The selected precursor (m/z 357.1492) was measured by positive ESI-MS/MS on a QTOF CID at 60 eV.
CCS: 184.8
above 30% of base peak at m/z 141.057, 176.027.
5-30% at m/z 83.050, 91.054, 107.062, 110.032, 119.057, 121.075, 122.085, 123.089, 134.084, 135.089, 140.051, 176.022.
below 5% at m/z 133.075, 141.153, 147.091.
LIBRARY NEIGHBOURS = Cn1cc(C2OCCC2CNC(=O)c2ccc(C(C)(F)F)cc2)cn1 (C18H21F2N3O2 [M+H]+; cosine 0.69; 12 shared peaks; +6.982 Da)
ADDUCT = [M+H]+
FORMULA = C19H21ClN4O
SMILES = Cn1ccnc1C1OCCC1CNCc1cc(Cl)cc2cccnc12
